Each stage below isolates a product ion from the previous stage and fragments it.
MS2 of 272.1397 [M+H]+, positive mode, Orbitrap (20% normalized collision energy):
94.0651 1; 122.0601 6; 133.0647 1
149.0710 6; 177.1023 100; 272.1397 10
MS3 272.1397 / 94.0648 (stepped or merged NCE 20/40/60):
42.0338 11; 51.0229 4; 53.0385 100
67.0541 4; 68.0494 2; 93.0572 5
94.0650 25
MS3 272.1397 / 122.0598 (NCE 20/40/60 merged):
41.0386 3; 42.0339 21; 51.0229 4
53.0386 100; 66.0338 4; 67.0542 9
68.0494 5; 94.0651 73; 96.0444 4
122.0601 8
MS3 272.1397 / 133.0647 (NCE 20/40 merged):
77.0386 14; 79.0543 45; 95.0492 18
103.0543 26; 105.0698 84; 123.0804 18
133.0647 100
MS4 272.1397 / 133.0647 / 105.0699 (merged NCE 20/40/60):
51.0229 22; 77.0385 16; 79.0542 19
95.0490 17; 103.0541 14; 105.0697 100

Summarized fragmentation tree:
C15H18N3O2+, minus C9H10N2O2 gives C6H8N+
C15H18N3O2+, minus C8H10N2O gives C7H8NO+
FORMULA: C15H17N3O2
SMILES: n1c(C2CC2)oc(C(=O)N(CC)c2ccncc2)c1C
